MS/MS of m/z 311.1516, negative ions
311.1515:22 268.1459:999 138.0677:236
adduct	[M-H]-
neutral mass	312.1586
formula	C17H20N4O2
fragments	268.1459 C16H18N3O-, 138.0677 C6H8N3O-
neutral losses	CHNO (isocyanic acid) to 268.1459
groups	amide, benzene ring, pyrrolidine, pyrazole
smiles	CCc1cc(C(=O)N2CCC(C(N)=O)(c3ccccc3)C2)[nH]n1
name	1-(3-ethyl-1H-pyrazole-5-carbonyl)-3-phenylpyrrolidine-3-carboxamide
instrument	Bruker timsTOF Pro 2
collision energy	20 eV
ccs	179.0
